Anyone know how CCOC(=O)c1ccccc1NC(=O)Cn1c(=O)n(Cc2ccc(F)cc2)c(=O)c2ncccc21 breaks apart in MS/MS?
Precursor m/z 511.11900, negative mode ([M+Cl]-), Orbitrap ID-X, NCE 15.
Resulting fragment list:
310.06238; I=7 / 429.09875; I=6 / 475.14224; I=100 C25H20FN4O5-
